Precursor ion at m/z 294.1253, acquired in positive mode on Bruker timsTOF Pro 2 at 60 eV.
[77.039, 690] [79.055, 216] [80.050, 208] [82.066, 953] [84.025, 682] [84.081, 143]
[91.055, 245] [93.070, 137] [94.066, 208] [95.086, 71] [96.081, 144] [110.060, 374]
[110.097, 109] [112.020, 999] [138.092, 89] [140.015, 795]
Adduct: [M+H]+
Neutral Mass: 293.1176
Candidate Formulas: C16H20ClNO2 (-0.8 ppm), C14H16FN3O3 (+1.5 ppm), C17H15N3O2 (+5.4 ppm); 28 CHNOPSFCl formulas within 10 ppm
Formula: C14H16FN3O3
Diagnostic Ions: 84.081 = tetrahydropyridinium (piperidine type)
Smiles: O=C1CCC(NC(=O)c2cc(F)cnc2O)C2(CCC2)N1
Name: 5-fluoro-2-hydroxy-N-{6-oxo-5-azaspiro[3.5]nonan-9-yl}pyridine-3-carboxamide
